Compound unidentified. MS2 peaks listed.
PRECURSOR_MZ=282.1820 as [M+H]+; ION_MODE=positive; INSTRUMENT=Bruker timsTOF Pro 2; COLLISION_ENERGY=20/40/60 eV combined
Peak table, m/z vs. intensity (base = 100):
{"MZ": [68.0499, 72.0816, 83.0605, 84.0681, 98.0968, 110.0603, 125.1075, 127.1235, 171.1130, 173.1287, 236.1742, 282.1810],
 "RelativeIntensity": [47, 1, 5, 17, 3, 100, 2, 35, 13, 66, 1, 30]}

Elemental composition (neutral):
C14H23N3O3
Any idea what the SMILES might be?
CCC(C(=O)O)N1CCN(Cc2c(C)noc2C)CC1
